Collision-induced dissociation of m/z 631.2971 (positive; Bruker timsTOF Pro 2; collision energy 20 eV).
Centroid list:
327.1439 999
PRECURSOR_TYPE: [2M+Na]+
Molecular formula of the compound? C15H20N4O3
Which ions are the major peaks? 327.1439 C15H20N4NaO3+
